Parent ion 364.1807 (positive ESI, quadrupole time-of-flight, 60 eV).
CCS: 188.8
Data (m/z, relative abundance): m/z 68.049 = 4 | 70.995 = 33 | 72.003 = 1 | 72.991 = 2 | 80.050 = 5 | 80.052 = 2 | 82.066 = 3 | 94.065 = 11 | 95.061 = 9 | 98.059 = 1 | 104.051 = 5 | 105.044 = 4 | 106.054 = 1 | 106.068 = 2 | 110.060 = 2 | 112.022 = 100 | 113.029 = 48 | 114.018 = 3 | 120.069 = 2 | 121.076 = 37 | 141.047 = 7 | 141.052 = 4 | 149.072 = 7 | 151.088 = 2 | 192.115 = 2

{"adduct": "[M+H]+", "formula": "C17H25N5O2S", "smiles": "COCCN1C(=O)CC(CNCc2cnc(C)s2)C1c1cnn(C)c1"}
